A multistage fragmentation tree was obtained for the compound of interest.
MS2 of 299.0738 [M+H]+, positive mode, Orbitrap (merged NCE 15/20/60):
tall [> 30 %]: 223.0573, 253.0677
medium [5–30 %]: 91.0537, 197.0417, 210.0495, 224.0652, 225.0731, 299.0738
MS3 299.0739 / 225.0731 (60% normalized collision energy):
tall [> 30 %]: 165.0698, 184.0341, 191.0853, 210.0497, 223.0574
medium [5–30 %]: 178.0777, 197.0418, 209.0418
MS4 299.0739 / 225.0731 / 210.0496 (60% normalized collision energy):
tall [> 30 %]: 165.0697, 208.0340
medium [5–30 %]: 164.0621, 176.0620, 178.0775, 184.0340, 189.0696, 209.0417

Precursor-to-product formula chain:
C17H15O3S+, minus C2H2O3 gives C15H13S+, minus CH3 gives C14H10S+
Q: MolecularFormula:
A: C17H14O3S
Q: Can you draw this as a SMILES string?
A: c1ccc2c(c1)Sc1ccc(C(C)C(=O)O)cc1CC2=O
Q: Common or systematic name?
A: zaltoprofen
